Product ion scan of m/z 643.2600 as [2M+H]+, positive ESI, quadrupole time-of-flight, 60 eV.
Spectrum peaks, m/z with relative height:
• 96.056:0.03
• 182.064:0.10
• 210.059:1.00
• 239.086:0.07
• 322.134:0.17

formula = C14H19N5O2S
smiles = Cc1nc(C2CCCOC2)sc1C(=O)NCc1nncn1C
